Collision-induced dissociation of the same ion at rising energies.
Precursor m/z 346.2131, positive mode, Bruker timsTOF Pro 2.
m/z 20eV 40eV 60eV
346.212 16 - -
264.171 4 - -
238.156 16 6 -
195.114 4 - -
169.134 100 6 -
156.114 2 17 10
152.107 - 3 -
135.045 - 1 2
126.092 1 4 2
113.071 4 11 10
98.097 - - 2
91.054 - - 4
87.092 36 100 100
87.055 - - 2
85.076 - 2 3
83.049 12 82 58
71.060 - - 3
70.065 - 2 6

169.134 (C9H17N2O+) rules the low-energy spectrum, and 87.092 (C4H11N2+) rules the high-energy one.
Q: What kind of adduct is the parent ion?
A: [M+H]+
Q: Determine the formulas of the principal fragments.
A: 238.156 C12H20N3O2+, 169.134 C9H17N2O+, 156.114 C7H14N3O+, 113.071 C5H9N2O+, 87.092 C4H11N2+, 83.049 C5H7O+
Q: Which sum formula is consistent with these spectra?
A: C19H27N3O3
Q: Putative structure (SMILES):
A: Cc1ccc(OCCNC(=O)N2CCN(C(=O)C3CC3C)CC2)cc1
